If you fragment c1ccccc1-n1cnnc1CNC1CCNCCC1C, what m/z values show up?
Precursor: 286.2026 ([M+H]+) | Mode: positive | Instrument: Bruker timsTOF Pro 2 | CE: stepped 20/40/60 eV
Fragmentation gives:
strong (>30%): 98.098 [C6H12N+] 110.097 [C7H12N+] 112.113 [C7H14N+] 141.139 [C8H17N2+] 146.072 [C8H8N3+] 286.203 [C16H24N5+]
medium (5-30%): 77.040 [C6H5+] 82.066 [C5H8N+] 83.074 [C5H9N+] 96.082 [C6H10N+]
weak (<5%): 83.086 [C6H11+] 175.099 [C9H11N4+]
CCS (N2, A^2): 171.3
